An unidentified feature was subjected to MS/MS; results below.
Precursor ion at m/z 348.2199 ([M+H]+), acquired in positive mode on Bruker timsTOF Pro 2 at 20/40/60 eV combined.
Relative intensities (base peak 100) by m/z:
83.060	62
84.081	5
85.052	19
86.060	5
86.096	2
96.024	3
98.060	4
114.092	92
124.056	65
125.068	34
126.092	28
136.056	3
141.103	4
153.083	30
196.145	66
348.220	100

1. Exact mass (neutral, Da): 347.2121
2. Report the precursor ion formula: C18H27FN5O+
3. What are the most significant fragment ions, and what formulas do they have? 196.145 C10H18N3O+, 124.056 C7H7FN+, 114.092 C6H12NO+
4. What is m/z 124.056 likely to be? C7H7FN+
5. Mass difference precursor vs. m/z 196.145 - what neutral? C8H9FN2
6. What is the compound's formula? C18H26FN5O
7. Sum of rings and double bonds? 8
8. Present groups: secondary amine, tertiary amine, pyridine, morpholine, imidazole, aryl fluoride
9. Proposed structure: CCN1CCOC(CNC(C)c2cncc(F)c2)C1c1cncn1C
